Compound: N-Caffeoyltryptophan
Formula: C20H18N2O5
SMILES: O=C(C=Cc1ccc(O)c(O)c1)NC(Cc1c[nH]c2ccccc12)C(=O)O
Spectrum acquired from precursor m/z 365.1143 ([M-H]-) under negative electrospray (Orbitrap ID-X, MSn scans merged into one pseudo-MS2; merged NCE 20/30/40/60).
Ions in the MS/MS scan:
(41.998,2) (CNO-)
(89.040,4) (C7H5-)
(100.004,13) (C3H2NO3-)
(107.050,3) (C7H7O-)
(116.050,3) (C8H6N-)
(130.066,3) (C9H8N-)
(132.022,5)
(133.029,13) (C8H5O2-)
(134.037,20) (C8H6O2-)
(135.045,100) (C8H7O2-)
(142.066,28) (C10H8N-)
(161.024,18) (C9H5O3-)
(185.072,2) (C11H9N2O-)
(186.056,11) (C11H8NO2-)
(203.082,2) (C11H11N2O2-)
(229.061,47) (C12H9N2O3-)
(365.114,5) (C20H17N2O5-)
